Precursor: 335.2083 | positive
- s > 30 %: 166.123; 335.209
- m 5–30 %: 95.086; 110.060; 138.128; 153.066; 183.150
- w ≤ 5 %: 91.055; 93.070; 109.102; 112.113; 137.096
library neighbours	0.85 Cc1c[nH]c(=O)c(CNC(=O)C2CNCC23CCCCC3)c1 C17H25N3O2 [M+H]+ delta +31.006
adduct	[M+H]+
candidate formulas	C17H26N4O3 (+1.6 ppm), C15H28F2N4S (+2.2 ppm), C10H23FN10O2 (+6.2 ppm); 21 CHNOPSFCl formulas within 10 ppm
formula	C17H26N4O3
fragments	183.150 C10H19N2O+; 166.123 C10H16NO+; 153.066 C7H9N2O2+; 138.128 C9H16N+; 95.086 C7H11+
smiles	CCn1cc(CNC(=O)C2CNCC23CCCCC3)c(=O)[nH]c1=O
instrument	Bruker timsTOF Pro 2
collision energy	20/40/60 eV combined
ccs	184.7
